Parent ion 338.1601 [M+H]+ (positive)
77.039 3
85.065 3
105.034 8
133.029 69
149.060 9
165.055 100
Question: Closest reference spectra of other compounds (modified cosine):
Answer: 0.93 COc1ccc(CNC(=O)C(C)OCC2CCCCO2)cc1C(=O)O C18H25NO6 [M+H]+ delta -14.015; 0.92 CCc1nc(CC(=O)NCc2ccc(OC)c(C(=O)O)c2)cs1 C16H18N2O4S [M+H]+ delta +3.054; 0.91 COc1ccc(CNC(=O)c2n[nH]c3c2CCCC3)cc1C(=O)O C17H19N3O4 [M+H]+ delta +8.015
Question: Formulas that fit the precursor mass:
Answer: C17H23NO6 (+0.8 ppm), C18H27NOS2 (-1.7 ppm), C11H24FN7S2 (+2.8 ppm), C13H24F5NOS (+8.7 ppm); 37 CHNOPSFCl formulas within 10 ppm
Question: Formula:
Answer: C17H23NO6
Question: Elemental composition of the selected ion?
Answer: C17H24NO6+
Question: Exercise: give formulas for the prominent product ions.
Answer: 165.055 C9H9O3+; 149.060 C9H9O2+; 133.029 C8H5O2+; 105.034 C7H5O+; 77.039 C6H5+
Question: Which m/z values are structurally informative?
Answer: 105.034 = benzoyl, 77.039 = phenyl
Question: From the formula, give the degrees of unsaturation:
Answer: 7
Question: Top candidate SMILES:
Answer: c1(OC)ccc(CNC(=O)C(C)OCC2CCCO2)cc1C(=O)O
Question: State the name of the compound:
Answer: 2-methoxy-5-({2-[(oxolan-2-yl)methoxy]propanamido}methyl)benzoic acid
Question: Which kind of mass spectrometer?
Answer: Bruker timsTOF Pro 2
Question: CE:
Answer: 40 eV
Question: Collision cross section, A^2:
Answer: 177.3
